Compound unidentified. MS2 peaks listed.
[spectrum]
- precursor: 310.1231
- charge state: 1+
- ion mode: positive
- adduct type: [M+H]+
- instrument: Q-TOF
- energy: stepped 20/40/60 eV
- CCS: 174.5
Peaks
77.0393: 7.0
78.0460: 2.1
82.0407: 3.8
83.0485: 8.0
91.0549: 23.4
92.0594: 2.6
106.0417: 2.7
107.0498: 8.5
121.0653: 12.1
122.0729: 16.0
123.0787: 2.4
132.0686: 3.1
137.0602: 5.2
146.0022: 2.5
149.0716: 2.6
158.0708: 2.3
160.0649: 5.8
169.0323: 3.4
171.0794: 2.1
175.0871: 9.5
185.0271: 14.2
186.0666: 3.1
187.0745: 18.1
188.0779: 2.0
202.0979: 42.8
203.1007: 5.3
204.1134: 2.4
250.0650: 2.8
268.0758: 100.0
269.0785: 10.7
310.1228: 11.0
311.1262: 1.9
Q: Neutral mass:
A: 309.1147
Q: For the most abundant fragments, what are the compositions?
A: 268.0758 C11H14N3O3S+; 122.0729 C6H8N3+; 91.0549 C7H7+
Q: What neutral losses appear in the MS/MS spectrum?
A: C3H6 (propene) to 268.0758
Q: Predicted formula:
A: C14H19N3O3S
Q: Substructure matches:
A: methoxy; aniline nitrogen; sulfonamide; benzene ring; pyrazole
Q: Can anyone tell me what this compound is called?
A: 4-methoxy-3-methyl-N-[1-(propan-2-yl)-1H-pyrazol-5-yl]benzene-1-sulfonamide
Q: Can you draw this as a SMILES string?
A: COc1ccc(S(=O)(=O)Nc2ccnn2C(C)C)cc1C
